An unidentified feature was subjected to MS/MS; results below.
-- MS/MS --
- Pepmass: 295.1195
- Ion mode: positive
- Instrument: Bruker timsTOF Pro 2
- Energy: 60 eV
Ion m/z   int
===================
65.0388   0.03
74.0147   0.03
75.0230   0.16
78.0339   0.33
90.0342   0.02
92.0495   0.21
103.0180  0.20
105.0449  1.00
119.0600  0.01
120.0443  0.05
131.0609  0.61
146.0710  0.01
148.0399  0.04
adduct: [M+H]+
formula: C16H14N4O2
smiles: NC(=O)c1cccc(C(=O)NCc2cn3ccccc3n2)c1
